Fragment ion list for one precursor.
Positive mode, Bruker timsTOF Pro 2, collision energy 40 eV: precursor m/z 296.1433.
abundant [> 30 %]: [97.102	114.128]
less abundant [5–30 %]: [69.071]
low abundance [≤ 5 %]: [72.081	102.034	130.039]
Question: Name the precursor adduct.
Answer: [M+H]+
Question: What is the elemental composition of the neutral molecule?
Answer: C14H21N3O2S
Question: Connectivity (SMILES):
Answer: CC(C)CC(C)(CN)NS(=O)(=O)c1ccc(C#N)cc1
